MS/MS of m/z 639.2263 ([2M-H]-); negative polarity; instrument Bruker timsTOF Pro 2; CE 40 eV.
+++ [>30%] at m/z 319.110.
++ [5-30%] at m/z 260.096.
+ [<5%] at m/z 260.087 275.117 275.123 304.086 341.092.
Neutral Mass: 320.1172
Formula: C16H17FN2O4
